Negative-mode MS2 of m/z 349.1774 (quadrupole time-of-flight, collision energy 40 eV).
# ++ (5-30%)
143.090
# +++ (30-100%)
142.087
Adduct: [M-H]-
Neutral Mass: 350.1842
Formula: C18H26N2O5
Fragments: 142.087 C7H12NO2-
Smiles: COc1ccc(OC)cc1CCNC(=O)N1CCC(C)C(C(=O)O)C1
